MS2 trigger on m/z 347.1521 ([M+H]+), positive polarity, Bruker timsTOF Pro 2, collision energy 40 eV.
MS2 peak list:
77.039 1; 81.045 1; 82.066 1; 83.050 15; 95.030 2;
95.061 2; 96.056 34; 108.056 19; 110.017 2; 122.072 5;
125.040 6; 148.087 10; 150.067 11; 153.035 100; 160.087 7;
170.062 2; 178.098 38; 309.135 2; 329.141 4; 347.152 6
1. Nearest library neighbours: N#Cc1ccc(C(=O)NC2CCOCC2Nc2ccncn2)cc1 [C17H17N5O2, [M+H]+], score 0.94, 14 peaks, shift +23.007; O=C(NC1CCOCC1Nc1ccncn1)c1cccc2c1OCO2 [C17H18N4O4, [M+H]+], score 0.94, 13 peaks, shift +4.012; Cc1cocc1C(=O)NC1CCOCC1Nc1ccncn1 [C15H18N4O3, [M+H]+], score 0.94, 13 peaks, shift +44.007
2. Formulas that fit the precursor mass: C17H19FN4O3 (+2.0 ppm), C15H29Cl2FO3 (-8.5 ppm), C15H27N2O3PS (-9.2 ppm); 71 CHNOPSFCl formulas within 10 ppm
3. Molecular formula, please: C17H19FN4O3
4. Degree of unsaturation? 10
5. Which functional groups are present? amide; methoxy; benzene ring; pyrimidine; aryl fluoride
6. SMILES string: COc1cccc(C(=O)NC2CCOCC2Nc2ccncn2)c1F
7. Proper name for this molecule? 2-fluoro-3-methoxy-N-[(3S,4S)-3-[(pyrimidin-4-yl)amino]oxan-4-yl]benzamide
